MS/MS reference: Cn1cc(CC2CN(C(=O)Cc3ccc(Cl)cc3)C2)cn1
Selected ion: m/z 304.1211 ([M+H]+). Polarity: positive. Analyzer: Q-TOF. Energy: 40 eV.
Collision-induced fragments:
77.0394 / 5 (C6H5+); 94.0657 / 17 (C6H8N+); 95.0618 / 31 (C5H7N2+); 108.0813 / 7 (C7H10N+); 120.0685 / 7 (C7H8N2+); 125.0157 / 100 (C7H6Cl+); 135.0921 / 52 (C8H11N2+); 152.1190 / 7 (C8H14N3+)
Collision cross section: 166.0
